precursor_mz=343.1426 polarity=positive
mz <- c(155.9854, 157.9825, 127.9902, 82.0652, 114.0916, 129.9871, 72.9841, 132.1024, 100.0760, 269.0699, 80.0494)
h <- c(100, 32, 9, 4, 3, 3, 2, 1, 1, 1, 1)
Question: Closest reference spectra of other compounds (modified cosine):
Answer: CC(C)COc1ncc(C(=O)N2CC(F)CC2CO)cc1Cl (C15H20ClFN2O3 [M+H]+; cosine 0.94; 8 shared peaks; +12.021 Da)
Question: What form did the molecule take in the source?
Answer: [M+H]+
Question: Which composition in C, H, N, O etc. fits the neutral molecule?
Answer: C16H23ClN2O4
Question: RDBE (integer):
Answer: 6
Question: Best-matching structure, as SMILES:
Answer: COC1CC(CO)N(C(=O)c2cnc(OCC(C)C)c(Cl)c2)C1
Question: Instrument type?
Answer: Bruker timsTOF Pro 2
Question: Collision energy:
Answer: 40 eV
Question: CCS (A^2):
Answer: 185.7
